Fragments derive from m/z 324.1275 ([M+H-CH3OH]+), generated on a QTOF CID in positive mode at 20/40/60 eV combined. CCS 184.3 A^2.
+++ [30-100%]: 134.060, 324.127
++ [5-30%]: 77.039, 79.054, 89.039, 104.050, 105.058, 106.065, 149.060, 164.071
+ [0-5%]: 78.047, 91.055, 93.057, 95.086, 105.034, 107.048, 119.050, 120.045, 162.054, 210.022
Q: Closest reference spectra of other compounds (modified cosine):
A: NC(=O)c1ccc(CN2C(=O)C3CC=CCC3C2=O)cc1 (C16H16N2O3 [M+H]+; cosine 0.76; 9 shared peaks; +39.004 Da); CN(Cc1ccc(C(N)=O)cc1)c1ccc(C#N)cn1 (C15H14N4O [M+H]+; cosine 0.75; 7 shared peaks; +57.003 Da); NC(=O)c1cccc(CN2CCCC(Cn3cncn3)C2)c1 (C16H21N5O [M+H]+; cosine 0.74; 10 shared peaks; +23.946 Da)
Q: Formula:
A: C17H25NO5S
Q: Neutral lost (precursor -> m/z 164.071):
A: C7H12O2S
Q: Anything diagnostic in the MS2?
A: 91.055 = benzyl/tropylium, 77.039 = phenyl
Q: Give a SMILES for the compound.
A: COC(=O)c1cc(CNS(=O)(=O)CC2CCCCC2)ccc1OC
